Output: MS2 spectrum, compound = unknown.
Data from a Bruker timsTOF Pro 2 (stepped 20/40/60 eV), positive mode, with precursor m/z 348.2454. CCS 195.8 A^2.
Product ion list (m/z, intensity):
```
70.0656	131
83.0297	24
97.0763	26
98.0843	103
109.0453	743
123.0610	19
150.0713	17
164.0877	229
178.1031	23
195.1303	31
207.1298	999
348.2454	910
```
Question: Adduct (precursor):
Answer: [M+H]+
Question: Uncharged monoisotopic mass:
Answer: 347.2373
Question: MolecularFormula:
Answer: C20H30FN3O
Question: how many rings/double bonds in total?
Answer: 7
Question: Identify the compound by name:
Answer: N-cyclohexyl-3-{4-[(2-fluorophenyl)methyl]piperazin-1-yl}propanamide
Question: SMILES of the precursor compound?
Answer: O=C(CCN1CCN(Cc2ccccc2F)CC1)NC1CCCCC1
